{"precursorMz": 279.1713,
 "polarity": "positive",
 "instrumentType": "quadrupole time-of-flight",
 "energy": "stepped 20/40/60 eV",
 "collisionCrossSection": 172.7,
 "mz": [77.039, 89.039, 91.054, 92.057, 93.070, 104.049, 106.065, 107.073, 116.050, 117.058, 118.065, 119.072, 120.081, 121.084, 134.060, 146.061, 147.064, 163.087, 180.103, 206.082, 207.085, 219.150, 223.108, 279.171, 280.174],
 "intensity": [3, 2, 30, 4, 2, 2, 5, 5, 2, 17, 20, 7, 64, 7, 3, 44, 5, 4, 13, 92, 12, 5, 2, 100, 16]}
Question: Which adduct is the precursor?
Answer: [M+H]+
Question: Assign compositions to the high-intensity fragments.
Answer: 206.082 C11H12NO3+, 146.061 C9H8NO+, 120.081 C8H10N+
Question: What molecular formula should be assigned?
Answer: C15H22N2O3
Question: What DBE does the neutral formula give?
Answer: 6
Question: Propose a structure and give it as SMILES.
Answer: COC(=O)CNc1ccc(C(=O)NCC(C)C)cc1C
